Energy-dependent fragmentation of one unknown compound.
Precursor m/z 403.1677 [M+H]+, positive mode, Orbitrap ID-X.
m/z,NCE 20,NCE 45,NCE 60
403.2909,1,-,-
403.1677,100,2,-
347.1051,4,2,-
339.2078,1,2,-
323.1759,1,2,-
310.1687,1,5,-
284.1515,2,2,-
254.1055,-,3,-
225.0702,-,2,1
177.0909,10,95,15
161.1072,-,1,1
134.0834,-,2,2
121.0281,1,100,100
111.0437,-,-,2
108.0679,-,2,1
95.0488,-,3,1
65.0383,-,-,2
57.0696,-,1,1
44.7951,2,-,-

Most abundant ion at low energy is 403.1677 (C21H27N2O4S+); at high energy it is 121.0281 (C7H5O2+).
Q: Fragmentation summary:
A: 177.0909 C11H13O2+; 121.0281 C7H5O2+
Q: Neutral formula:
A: C21H26N2O4S
Q: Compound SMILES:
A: CCCCOc1ccc(C(=O)Nc2ccc(N3CCCCS3(=O)=O)cc2)cc1
